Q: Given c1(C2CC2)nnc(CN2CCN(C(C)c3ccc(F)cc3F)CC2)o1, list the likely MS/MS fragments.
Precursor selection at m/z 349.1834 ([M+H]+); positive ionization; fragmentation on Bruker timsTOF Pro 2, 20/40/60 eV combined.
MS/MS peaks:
70.0652 8
75.0231 4
84.0682 3
97.0762 2
99.0919 83
101.0389 30
121.0452 30
129.0451 2
141.0514 100
182.0780 2
209.1402 39
239.1359 69
349.1840 40
Ion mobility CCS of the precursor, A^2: 179.6
